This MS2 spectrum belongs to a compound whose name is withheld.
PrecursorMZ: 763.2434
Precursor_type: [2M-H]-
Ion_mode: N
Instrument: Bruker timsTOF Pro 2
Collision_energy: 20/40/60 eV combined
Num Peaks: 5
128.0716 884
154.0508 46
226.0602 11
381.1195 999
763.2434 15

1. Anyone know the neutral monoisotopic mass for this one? 382.1253
2. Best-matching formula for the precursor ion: C34H33F6N8O6-
3. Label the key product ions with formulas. 154.0508 C7H8NO3-; 128.0716 C6H10NO2-
4. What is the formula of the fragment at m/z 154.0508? C7H8NO3-
5. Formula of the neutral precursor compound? C17H17F3N4O3
6. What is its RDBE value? 10
7. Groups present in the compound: carboxylic acid; urea; benzene ring; pyrazole; trifluoromethyl
8. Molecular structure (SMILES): C1CC(C(=O)O)CC1NC(=O)Nc1cnn(-c2ccccc2)c1C(F)(F)F
9. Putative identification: rac-(1R,3S)-3-({[1-phenyl-5-(trifluoromethyl)-1H-pyrazol-4-yl]carbamoyl}amino)cyclopentane-1-carboxylic acid
